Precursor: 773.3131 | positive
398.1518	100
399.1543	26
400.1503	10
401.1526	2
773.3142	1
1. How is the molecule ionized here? [2M+Na]+
2. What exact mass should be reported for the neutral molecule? 375.1617
3. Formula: C19H25N3O3S
4. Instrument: Bruker timsTOF Pro 2
5. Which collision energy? 20/40/60 eV combined
6. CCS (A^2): 263.9
